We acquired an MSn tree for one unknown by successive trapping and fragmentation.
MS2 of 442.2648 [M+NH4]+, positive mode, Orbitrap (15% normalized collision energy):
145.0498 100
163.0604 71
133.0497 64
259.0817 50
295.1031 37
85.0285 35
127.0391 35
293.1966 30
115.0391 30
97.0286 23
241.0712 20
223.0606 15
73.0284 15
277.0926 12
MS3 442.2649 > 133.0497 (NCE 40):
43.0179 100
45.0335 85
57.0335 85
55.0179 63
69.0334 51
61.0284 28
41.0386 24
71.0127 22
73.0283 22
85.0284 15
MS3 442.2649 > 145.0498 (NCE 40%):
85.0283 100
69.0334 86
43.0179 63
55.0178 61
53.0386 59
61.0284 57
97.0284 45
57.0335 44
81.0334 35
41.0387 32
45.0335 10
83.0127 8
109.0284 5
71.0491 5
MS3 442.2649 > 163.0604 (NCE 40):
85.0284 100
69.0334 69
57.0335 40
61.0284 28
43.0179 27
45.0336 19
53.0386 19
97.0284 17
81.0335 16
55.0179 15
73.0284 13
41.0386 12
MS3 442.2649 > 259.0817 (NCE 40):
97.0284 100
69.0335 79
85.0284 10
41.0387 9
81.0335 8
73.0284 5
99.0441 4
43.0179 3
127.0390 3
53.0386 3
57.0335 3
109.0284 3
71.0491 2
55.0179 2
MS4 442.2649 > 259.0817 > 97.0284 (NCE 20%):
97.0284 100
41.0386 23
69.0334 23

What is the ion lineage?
C19H40NO10+ -(C14H31NO6)-> C5H9O4+
C19H40NO10+ -(C13H31NO6)-> C6H9O4+
C19H40NO10+ -(C13H29NO5)-> C6H11O5+
C19H40NO10+ -(C8H25NO3)-> C11H15O7+ -(C6H10O5)-> C5H5O2+
- Best-fit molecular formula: C19H36O10
- Class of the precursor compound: Lipids and lipid-like molecules > Fatty Acyls > Fatty acyl glycosides
- Identity: (2R,3R,4S,5S,6R)-2-octoxy-6-[[(2S,3R,4S,5R)-3,4,5-trihydroxyoxan-2-yl]oxymethyl]oxane-3,4,5-triol
- Proposed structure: CCCCCCCCOC1OC(COC2OCC(O)C(O)C2O)C(O)C(O)C1O
- Reported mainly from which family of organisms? Crassulaceae
